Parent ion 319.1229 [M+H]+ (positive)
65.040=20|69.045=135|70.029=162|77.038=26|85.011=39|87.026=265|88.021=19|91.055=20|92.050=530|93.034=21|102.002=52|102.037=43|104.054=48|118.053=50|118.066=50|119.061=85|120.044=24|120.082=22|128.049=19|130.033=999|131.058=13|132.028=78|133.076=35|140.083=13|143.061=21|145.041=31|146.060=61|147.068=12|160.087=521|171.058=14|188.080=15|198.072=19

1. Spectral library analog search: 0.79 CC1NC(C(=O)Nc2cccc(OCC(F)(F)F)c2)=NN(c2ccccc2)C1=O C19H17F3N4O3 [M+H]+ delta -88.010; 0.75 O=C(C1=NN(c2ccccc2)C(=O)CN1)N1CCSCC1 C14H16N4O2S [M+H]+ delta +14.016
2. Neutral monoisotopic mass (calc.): 318.1150
3. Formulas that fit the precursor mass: C10H21F2N2O5P (0.0 ppm), C10H21F3N4S2 (-1.1 ppm), C15H18N4O2S (+1.8 ppm), C11H23FO7S (+2.4 ppm), C10H13F3N8O (-2.6 ppm); 58 CHNOPSFCl formulas within 10 ppm
4. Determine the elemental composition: C15H18N4O2S
5. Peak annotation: 160.087 C9H10N3+, 130.033 C5H8NOS+, 92.050 C6H6N+, 87.026 C4H7S+, 70.029 C3H4NO+
6. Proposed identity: 5-methyl-1-phenyl-3-(thiomorpholine-4-carbonyl)-1,4,5,6-tetrahydro-1,2,4-triazin-6-one
7. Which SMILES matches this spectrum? CC1NC(C(=O)N2CCSCC2)=NN(c2ccccc2)C1=O
8. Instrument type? Bruker timsTOF Pro 2
9. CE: 40 eV
10. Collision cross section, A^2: 175.8
